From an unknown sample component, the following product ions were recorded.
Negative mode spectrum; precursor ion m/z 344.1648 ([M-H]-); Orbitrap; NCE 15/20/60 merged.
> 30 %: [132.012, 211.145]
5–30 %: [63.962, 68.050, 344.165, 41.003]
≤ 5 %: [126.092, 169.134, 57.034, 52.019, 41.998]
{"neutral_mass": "345.1722", "precursor_ion": "C15H26N3O4S-", "fragments": "211.145 C11H19N2O2-; 169.134 C9H17N2O-; 132.012 C4H6NO2S-; 126.092 C7H12NO-; 68.050 C4H6N-; 63.962 O2S-; 41.003 C2HO-", "formula": "C15H27N3O4S", "rdbe": "4", "groups": "amide; lactam; sulfonamide; piperazine", "smiles": "CC(C)N1C(=O)CN(C(=O)CC2(C)CCS(=O)(=O)N2)CC1(C)C"}
